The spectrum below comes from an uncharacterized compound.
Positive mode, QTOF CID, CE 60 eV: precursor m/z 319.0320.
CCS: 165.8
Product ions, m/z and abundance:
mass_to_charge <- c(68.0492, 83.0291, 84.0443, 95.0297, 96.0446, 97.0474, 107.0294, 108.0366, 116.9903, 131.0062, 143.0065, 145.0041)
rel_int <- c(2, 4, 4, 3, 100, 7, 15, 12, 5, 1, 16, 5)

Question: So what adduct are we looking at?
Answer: [M+H]+
Question: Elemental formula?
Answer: C12H12ClFN2O3S
Question: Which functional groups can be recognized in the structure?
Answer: sulfonamide, benzene ring, aryl fluoride, aryl chloride
Question: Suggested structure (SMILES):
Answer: Cc1cnc(CNS(=O)(=O)c2cc(C)c(F)cc2Cl)o1
